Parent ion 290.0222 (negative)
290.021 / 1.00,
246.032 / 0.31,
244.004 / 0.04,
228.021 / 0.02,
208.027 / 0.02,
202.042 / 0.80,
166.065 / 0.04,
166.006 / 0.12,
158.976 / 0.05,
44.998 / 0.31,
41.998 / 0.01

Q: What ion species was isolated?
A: [M-H]-
Q: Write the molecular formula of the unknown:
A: C14H10ClNO4
Q: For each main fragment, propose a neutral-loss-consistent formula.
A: 246.032 C13H9ClNO2-; 202.042 C12H9ClN-; 44.998 CHO2-
Q: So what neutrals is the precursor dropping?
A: CO2 (carbon dioxide) to 246.032
Q: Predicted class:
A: Benzene and substituted derivatives / Benzoic acids and derivatives
Q: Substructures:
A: carboxylic acid, aniline nitrogen, benzene ring, aryl chloride
Q: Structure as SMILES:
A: c1ccc(Nc2cc(Cl)ccc2C(=O)O)c(C(=O)O)c1
Q: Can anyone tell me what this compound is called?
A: Lobenzarit
Q: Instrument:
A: Orbitrap ID-X
Q: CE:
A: NCE 20
